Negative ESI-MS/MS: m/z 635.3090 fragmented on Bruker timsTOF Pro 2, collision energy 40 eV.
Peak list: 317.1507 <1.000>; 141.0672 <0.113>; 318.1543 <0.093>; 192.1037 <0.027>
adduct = [2M-H]-
formula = C17H22N2O4
smiles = C(=O)(O)C(CNC(=O)C1CC(=O)N(C)C1)Cc1cccc(C)c1
name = 3-[(1-methyl-5-oxopyrrolidin-3-yl)formamido]-2-[(3-methylphenyl)methyl]propanoic acid
